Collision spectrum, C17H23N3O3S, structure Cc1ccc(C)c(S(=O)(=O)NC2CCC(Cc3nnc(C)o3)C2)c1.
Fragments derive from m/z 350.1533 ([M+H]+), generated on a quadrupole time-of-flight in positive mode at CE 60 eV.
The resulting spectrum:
S [above 30% of base peak]: 105.0705 99.0559 77.0396 79.0549 103.0551
M [5-30%]: 81.0710 81.0338 165.1038 91.0546 67.0545 164.1184 95.0613
Ion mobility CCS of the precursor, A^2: 180.0
